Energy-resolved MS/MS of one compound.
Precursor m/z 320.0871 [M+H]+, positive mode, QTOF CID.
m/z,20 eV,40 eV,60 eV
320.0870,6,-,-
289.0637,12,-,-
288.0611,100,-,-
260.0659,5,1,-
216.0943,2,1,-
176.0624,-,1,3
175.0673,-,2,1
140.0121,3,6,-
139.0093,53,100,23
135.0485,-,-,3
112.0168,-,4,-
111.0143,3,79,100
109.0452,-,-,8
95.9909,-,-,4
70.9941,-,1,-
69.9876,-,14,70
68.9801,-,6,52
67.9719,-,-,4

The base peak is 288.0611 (C14H11FN3OS+) when the collision energy is low and 111.0143 (C5H5NS+) when it is high.
fragments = 288.0611 C14H11FN3OS+, 111.0143 C5H5NS+
formula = C15H14FN3O2S
smiles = COCc1nc(C)c(-c2nc(-c3ccc(F)c(C)c3)no2)s1
